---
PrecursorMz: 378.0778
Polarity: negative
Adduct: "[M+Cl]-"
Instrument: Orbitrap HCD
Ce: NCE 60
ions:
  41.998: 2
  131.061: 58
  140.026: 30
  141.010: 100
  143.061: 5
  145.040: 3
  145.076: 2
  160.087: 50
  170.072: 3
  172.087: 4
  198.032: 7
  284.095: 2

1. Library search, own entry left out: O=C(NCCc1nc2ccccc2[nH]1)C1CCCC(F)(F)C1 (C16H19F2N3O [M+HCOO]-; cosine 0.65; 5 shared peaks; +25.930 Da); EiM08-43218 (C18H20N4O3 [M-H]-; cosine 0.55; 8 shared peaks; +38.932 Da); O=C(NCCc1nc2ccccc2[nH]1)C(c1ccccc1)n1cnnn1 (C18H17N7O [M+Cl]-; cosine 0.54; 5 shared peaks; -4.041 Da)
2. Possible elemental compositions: C17H18N3O3P (-0.5 ppm), C10H22ClN5O4S (+0.9 ppm), C18H18ClN3O2 (-1.0 ppm), C14H16F3N5S (+1.6 ppm), C13H15F2N5O4 (-2.4 ppm); 32 CHNOPSFCl formulas within 5 ppm
3. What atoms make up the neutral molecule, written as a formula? C18H18ClN3O2
4. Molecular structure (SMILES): Cc1cc(Cl)ccc1OCC(=O)NCCc1nc2ccccc2[nH]1
